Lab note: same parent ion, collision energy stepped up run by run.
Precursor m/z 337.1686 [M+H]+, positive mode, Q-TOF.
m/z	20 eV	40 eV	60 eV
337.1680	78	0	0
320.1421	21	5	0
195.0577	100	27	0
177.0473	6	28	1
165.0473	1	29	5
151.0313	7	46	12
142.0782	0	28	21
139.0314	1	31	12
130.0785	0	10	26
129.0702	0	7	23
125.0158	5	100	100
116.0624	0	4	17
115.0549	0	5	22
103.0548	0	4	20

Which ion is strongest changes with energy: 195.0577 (C11H12ClO+) at the low end, 125.0158 (C7H6Cl+) at the high end.
1. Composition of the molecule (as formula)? C18H25ClN2O2
2. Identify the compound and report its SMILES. CC1(C)CN(C(=O)C2(c3ccccc3Cl)CCOCC2)CCN1
3. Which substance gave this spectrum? 1-[4-(2-chlorophenyl)oxane-4-carbonyl]-3,3-dimethylpiperazine
